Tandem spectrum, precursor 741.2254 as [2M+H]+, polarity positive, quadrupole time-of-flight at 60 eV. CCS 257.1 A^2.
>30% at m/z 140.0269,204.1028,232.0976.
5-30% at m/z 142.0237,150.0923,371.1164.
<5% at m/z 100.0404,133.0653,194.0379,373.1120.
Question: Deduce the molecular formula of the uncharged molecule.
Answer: C20H19ClN2O3
Question: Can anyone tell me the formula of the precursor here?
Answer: C40H39Cl2N4O6+
Question: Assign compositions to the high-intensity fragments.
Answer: 232.0976 C13H14NO3+; 204.1028 C12H14NO2+; 140.0269 C7H7ClN+
Question: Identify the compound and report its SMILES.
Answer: c12c(O)cccc1CN(C(=O)C1CC(=O)N(c3ccccc3Cl)C1)CC2
